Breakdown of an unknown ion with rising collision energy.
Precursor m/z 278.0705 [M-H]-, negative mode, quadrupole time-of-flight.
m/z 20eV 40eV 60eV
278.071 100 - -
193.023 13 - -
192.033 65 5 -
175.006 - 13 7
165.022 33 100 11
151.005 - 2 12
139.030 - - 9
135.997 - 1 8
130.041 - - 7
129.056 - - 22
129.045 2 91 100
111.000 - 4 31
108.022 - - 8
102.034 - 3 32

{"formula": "C13H14ClN3O2", "smiles": "CC(C)(O)C(=O)Nc1cnn(-c2ccc(Cl)cc2)c1", "name": "N-[1-(4-chlorophenyl)-1H-pyrazol-4-yl]-2-hydroxy-2-methylpropanamide"}
